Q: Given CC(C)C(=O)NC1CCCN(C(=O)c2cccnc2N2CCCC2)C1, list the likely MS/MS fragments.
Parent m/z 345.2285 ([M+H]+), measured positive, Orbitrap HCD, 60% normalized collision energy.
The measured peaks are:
130.0650[17] C9H8N+;147.0551[5] C8H7N2O+;156.0681[19] C10H8N2+;157.0758[100] C10H9N2+;175.0866[44] C10H11N2O+
